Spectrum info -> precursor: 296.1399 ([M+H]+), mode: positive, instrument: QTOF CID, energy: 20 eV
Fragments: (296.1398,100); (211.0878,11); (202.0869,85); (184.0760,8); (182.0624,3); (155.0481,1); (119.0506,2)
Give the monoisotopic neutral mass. 295.1321
Which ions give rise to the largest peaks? 211.0878 C13H11N2O+; 202.0869 C12H12NO2+; 184.0760 C12H10NO+
Identify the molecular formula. C17H17N3O2
RDBE: 11
What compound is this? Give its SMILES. O=C(Nc1cccnc1)c1cccc(CN2CCCC2=O)c1
Which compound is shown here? 3-[(2-oxopyrrolidin-1-yl)methyl]-N-(pyridin-3-yl)benzamide
